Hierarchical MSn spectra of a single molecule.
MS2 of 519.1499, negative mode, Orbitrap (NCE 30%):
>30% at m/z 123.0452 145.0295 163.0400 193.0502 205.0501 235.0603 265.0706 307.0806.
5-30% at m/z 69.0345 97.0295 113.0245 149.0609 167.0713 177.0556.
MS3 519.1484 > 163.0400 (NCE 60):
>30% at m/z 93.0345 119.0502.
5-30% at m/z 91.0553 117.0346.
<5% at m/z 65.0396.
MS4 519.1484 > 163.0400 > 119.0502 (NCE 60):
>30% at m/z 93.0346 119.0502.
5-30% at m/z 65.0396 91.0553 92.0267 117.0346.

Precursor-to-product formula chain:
C25H27O12- -(C16H20O9)-> C9H7O3- -(CO2)-> C8H7O-
Q: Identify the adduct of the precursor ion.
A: [M-H]-
Q: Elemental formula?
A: C25H28O12
Q: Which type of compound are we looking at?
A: Hydroxycinnamic acids and derivatives
Q: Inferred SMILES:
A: C=C1C(O)CC2C(C(=O)O)=COC(OC3OC(COC(=O)C=Cc4ccc(O)cc4)C(O)C(O)C3O)C12
